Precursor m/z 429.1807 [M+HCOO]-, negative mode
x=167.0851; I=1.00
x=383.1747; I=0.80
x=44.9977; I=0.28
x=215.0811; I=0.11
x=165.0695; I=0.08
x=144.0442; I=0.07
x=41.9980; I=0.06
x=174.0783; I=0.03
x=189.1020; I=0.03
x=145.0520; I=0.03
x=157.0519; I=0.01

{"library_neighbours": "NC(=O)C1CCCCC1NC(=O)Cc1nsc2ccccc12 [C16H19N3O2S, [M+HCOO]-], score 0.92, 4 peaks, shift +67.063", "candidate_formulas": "C18H29FN4S2 (+1.9 ppm), C15H22F2N8O2 (-2.3 ppm), C23H23F3N2 (+3.0 ppm), C25H24N2O2 (-3.3 ppm), C21H20N8 (+3.7 ppm); 40 CHNOPSFCl formulas within 5 ppm", "formula": "C25H24N2O2", "fragments": "383.1747 C25H23N2O2-; 215.0811 C12H11N2O2-; 167.0851 C13H11-", "groups": "amide, methoxy, benzene ring, indole", "smiles": "c1ccccc1C(C(=O)NCCc1c[nH]c2ccc(OC)cc12)c1ccccc1", "instrument": "Orbitrap ID-X", "collision_energy": "stepped or merged NCE 15/20/60"}
